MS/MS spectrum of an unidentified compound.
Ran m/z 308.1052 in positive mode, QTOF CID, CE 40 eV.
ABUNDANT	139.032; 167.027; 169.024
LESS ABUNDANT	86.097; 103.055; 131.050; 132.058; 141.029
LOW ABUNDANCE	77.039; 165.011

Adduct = [M+H-NH3]+
Formula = C16H21ClN2O3
Smiles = CCCCN(CC(N)=O)C(=O)C1CCOc2ccc(Cl)cc21
